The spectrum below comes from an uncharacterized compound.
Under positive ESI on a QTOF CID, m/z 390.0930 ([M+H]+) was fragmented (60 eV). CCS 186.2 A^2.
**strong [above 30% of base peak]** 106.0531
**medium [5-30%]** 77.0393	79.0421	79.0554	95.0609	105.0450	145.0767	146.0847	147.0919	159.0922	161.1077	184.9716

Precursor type [M+H]+; M(neutral) = 390.0930 - 1.0073 = 389.0857 Da.
Elemental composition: C17H20BrN5O, +1.5 ppm, RDBE 10.
Working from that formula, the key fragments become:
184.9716 C6H6BrN2+, loss of C11H15N3O
145.0767 C9H9N2+, loss of C8H12BrN3O
106.0531 C6H6N2+, loss of C11H15BrN3O
105.0450 C6H5N2+, loss of C11H16BrN3O
95.0609 C5H7N2+, loss of C12H14BrN3O
Fragment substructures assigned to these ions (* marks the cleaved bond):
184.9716 *Cc1cc(Br)cnc1N
145.0767 *C1C2CCC1(c1ccnn1*)C2
106.0531 *Cc1cc(*)cnc1N
105.0450 *Cc1cc(*)cnc1N
Formula C17H20BrN5O - structure C12(c3ccnn3C)CCC(C1)C2C(=O)NCc1cc(Br)cnc1N.
